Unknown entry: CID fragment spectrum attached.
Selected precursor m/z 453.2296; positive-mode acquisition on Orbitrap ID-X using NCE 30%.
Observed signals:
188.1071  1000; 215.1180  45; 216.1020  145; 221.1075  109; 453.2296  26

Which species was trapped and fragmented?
[M+H]+
Elemental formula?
C28H28N4O2
Output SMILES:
CC(C)C(C(=O)NC(Cc1ccccc1)c1nc2ccccc2[nH]1)N1Cc2ccccc2C1=O
